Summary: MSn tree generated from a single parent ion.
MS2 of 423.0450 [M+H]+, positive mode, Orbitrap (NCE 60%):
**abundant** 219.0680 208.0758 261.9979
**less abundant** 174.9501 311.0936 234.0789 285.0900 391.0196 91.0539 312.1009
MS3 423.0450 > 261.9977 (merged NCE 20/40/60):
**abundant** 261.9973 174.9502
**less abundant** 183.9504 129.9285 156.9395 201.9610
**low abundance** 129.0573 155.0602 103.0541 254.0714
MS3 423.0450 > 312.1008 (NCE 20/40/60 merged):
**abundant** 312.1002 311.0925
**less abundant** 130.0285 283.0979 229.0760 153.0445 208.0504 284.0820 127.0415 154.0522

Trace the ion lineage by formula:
C20H16BrN4O2+ -(CH4BrO)-> C19H12N4O+
1. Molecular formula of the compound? C20H15BrN4O2
2. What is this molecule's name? METHYL 2-({6-BROMO-2-PHENYLIMIDAZO[1,2-A]PYRAZIN-3-YL}AMINO)BENZOATE
3. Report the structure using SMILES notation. COC(=O)c1ccccc1Nc1c(-c2ccccc2)nc2cnc(Br)cn12
